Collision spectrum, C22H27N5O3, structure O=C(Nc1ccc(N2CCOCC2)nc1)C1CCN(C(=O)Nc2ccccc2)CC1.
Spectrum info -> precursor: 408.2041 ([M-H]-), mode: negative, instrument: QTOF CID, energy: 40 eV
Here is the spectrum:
**dominant [> 30 %]** 289.1683
**intermediate [5–30 %]** 178.0999 / 290.1663
**minor [≤ 5 %]** 178.0949 / 243.1243
CCS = 222.0
